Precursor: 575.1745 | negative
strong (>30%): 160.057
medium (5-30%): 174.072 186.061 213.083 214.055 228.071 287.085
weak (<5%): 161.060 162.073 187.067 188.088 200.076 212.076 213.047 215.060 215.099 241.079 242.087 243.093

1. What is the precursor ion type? [2M-H]-
2. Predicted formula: C15H13FN2O3
3. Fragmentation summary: 215.099 C13H12FN2-, 213.083 C13H10FN2-, 160.057 C10H7FN-
4. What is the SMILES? Cc1cc(C(=O)NC2(C(=O)O)CC2)c2ccc(F)cc2n1
5. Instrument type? Bruker timsTOF Pro 2
6. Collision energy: 60 eV
7. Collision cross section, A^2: 232.4
